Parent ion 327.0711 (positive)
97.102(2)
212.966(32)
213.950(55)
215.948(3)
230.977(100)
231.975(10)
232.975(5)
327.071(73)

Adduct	[M+H]+
Formula	C14H19BrN2O2
Fragments	230.977 C7H8BrN2O2+; 213.950 C7H5BrNO2+; 212.966 C7H6BrN2O+
Smiles	c1(Br)cn(C)cc(C(=O)NC2CCC(C)CC2)c1=O
Name	5-bromo-1-methyl-4-oxo-N-[(1r,4r)-4-methylcyclohexyl]-1,4-dihydropyridine-3-carboxamide
Instrument	Bruker timsTOF Pro 2
Collision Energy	20 eV
Ccs	173.2
